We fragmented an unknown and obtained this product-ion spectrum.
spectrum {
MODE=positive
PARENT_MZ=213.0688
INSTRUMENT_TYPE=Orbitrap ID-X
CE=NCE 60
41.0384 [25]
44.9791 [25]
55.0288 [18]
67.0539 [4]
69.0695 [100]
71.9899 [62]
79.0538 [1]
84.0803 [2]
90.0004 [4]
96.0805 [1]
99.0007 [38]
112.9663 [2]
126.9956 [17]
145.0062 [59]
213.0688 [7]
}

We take [M+H]+, so the intact neutral weighs 213.0688 - 1.0073 = 212.0615 Da.
5 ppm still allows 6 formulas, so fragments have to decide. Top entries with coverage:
C8H14ClFO3 -0.1 ppm, 67%
C7H14FO4P +0.7 ppm, 68%
C9H12N2O2S -2.0 ppm, 99%
The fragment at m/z 84.0803 argues against C7H14FO4P, since only C9H12N2O2S gives a fit, namely C5H10N+.
Going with C9H12N2O2S here - most fragments fit it, -2.0 ppm off, RDBE 5.
Main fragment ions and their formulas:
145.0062 C4H5N2O2S+, loss of C5H8
126.9956 C4H3N2OS+, loss of C5H10O
99.0007 C3H3N2S+, loss of C6H10O2
69.0695 C5H9+, loss of C4H4N2O2S
67.0539 C5H7+, loss of C4H6N2O2S
41.0384 C3H5+, loss of C6H8N2O2S
Substructures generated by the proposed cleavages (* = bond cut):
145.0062 *Nc1nc(C(=O)O)cs1
126.9956 *Nc1nc(C(*)=O)cs1
99.0007 *Nc1nc(*)cs1
69.0695 *C1CCCC1
We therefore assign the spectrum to O=C(O)c1csc(NC2CCCC2)n1, a compound of formula C9H12N2O2S.
